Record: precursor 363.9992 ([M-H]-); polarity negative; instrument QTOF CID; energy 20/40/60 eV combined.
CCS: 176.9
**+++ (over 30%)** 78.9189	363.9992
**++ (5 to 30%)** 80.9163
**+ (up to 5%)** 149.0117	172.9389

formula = C16H13BrFNO3
precursor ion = C16H12BrFNO3-
fragments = 172.9389 C6H3BrF-, 149.0117 C7H3NO3-, 78.9189 Br-
smiles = O=C(Nc1ccc2c(c1)OCCCO2)c1cc(F)ccc1Br
